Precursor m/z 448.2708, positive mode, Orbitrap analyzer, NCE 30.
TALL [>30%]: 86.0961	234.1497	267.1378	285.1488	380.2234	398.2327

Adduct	[M+H-H2O]+
Formula	C25H39NO7
Class	Isoindoles and derivatives / Isoindolines
Smiles	COC1CC(=O)C23C(=O)NC(CC(C)C)C2C(C)=C(C)C(OO)C3C=C(C)CCC(O)C1O
